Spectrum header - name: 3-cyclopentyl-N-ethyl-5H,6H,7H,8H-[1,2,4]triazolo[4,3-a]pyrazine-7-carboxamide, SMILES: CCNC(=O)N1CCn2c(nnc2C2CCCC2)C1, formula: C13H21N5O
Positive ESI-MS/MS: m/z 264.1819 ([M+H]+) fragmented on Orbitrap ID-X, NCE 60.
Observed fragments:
intense (> 30 %): 44.0495, 56.0494, 69.0698, 96.0807, 138.1026, 150.1026, 168.1132, 193.1449
moderate (5–30 %): 54.0338, 67.0541, 70.0286, 79.0541, 80.0493, 94.0651, 105.0698, 109.0634, 136.0870, 164.1183, 191.1293, 219.1243
